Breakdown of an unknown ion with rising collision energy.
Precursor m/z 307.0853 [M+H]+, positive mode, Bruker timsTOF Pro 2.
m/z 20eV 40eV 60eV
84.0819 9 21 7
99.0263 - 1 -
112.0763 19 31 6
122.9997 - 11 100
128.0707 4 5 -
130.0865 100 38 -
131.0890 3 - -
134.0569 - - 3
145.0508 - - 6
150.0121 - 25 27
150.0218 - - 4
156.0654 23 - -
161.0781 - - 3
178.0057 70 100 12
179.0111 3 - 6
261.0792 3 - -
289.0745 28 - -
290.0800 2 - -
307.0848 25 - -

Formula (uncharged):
C15H15ClN2O3
2D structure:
O=C(O)C1CCCN(C(=O)c2cc3cc(Cl)ccc3[nH]2)C1
